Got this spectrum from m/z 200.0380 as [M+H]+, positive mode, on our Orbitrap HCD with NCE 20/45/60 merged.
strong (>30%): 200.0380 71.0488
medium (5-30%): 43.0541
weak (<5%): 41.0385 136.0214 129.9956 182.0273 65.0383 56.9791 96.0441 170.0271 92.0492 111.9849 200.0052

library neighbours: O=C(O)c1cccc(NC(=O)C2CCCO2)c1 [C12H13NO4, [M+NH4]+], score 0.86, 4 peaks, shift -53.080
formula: C8H9NO3S
fragments: 71.0488 C4H7O+, 43.0541 C3H7+, 41.0385 C3H5+
rdbe: 5
groups: carboxylic acid; thiazole
smiles: O=C(O)c1csc(C2CCCO2)n1
name: 2-(oxolan-2-yl)-1,3-thiazole-4-carboxylic acid
